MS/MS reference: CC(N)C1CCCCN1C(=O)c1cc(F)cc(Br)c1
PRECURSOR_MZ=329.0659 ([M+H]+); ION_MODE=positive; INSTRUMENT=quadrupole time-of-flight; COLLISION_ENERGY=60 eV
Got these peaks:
major [above 30% of base peak]: m/z 200.9351 / 172.9404
moderate [5-30%]: m/z 200.9469 / 112.1128 / 95.0854 / 94.0216 / 93.0702 / 84.0815
minor [below 5%]: m/z 152.9333 / 96.0804 / 91.0557 / 83.0735 / 82.0654 / 70.0649
